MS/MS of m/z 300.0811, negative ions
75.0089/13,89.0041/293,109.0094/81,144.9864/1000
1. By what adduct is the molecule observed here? [M-H]-
2. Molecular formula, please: C14H17ClFNO3
3. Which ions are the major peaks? 144.9864 C6H3ClFO-; 109.0094 C6H2FO-
4. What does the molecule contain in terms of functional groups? amide, alcohol, benzene ring, aryl fluoride, aryl chloride
5. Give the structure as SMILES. CC(CO)(NC(=O)COc1ccc(Cl)c(F)c1)C1CC1
6. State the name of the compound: 2-(4-chloro-3-fluorophenoxy)-N-(2-cyclopropyl-1-hydroxypropan-2-yl)acetamide
7. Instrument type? Bruker timsTOF Pro 2
8. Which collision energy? 60 eV
9. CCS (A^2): 166.7
